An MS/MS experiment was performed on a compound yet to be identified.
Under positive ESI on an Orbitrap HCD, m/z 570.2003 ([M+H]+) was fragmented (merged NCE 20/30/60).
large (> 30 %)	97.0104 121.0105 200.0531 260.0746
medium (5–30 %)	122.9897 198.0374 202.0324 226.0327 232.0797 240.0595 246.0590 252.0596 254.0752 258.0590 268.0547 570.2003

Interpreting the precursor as [M+H]+ gives M = 570.2003 - 1.0073, i.e. 569.1930 Da.
Mass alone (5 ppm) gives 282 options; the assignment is C31H31N5O2S2, error +1.9 ppm, RDBE 19.
My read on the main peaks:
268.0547 C14H10N3OS+, loss of C17H22N2OS
260.0746 C14H14NO2S+, loss of C17H18N4S
258.0590 C14H12NO2S+, loss of C17H20N4S
254.0752 C14H12N3S+, loss of C17H20N2O2S
246.0590 C13H12NO2S+, loss of C18H20N4S
240.0595 C13H10N3S+, loss of C18H22N2O2S
202.0324 C11H8NOS+, loss of C20H24N4OS
200.0531 C12H10NS+, loss of C19H22N4O2S
198.0374 C12H8NS+, loss of C19H24N4O2S
Bond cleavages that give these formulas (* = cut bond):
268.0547 *Cc1cnc2sc(-c3ccccc3NC(*)=O)nc2c1
260.0746 *C(=O)c1nc(-c2ccccc2)sc1CCCOC
258.0590 *C(=O)c1nc(-c2ccccc2)sc1CCCOC
246.0590 *OCCCc1sc(-c2ccccc2)nc1C(*)=O
Record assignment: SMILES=COCCCc1sc(-c2ccccc2)nc1C(=O)Nc1ccccc1-c1nc2cc(CN3CCCC3)cnc2s1; formula=C31H31N5O2S2
State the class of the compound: Benzenoids > Benzene and substituted derivatives > Anilides
